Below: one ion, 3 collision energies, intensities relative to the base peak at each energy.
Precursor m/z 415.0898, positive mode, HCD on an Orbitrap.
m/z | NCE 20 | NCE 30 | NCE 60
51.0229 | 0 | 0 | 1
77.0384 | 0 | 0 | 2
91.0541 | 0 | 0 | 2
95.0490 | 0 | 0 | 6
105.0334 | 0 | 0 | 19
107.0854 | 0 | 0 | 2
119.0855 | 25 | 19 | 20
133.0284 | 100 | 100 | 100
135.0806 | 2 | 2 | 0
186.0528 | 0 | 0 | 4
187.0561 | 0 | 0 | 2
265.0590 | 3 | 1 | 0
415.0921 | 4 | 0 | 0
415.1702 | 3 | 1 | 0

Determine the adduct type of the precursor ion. [M+H]+. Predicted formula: C21H13F3N2O4. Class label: Benzofurans / Benzofuranones. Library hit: Talniflumate. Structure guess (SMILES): O=C1OC(OC(=O)c2cccnc2Nc2cccc(C(F)(F)F)c2)c2ccccc21.
